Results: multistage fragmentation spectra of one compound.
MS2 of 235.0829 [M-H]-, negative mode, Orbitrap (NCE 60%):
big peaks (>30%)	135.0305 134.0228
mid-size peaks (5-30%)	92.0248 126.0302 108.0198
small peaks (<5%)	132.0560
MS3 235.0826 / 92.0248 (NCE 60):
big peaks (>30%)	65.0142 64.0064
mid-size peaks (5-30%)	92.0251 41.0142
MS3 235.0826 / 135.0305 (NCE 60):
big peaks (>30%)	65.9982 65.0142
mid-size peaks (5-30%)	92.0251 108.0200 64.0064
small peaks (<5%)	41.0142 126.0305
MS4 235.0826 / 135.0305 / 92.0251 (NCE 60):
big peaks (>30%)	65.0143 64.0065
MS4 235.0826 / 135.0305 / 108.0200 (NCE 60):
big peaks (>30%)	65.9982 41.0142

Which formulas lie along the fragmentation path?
C10H11N4O3-, minus C5H8O2 gives C5H3N4O-, minus CHNO gives C4H2N3-
C10H11N4O3-, minus C5H8O2 gives C5H3N4O-, minus CHN gives C4H2N3O-
Formula: C10H12N4O3
Smiles: O=c1nc[nH]c2c1ncn2C1CCC(CO)O1
Name: didanosine
